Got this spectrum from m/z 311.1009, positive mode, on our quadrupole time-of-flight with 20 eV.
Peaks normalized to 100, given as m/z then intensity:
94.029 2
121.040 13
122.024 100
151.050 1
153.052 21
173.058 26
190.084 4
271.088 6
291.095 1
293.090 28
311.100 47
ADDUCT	[M+H]+
FORMULA	C15H13F3N2O2
PRECURSOR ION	C15H14F3N2O2+
FRAGMENTS	293.090 C15H12F3N2O+, 271.088 C15H12FN2O2+, 190.084 C9H11F3N+, 173.058 C9H8F3+, 153.052 C9H7F2+, 122.024 C6H4NO2+, 121.040 C6H5N2O+
SMILES	O=C(NCCc1ccc(C(F)(F)F)cc1)c1cccnc1O
